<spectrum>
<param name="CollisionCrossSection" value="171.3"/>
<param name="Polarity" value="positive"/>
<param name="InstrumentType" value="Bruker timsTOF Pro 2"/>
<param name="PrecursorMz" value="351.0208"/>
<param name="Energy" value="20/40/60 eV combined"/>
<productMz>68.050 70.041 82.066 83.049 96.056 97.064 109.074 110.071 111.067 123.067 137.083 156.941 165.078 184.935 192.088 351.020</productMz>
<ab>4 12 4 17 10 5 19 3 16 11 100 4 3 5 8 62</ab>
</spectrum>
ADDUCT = [M+H]+
NEUTRAL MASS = 350.0127
PRECURSOR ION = C12H12BrN6O2+
FRAGMENTS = 137.083 C6H9N4+; 111.067 C4H7N4+; 70.041 C2H4N3+
FORMULA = C12H11BrN6O2
RDBE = 10
GROUPS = tertiary amine; furan; aryl bromide
SMILES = n12cnnc1CN(C)C(c1nc(-c3ccc(Br)o3)no1)C2
NAME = 3-(5-bromofuran-2-yl)-5-{7-methyl-5H,6H,7H,8H-[1,2,4]triazolo[4,3-a]pyrazin-6-yl}-1,2,4-oxadiazole
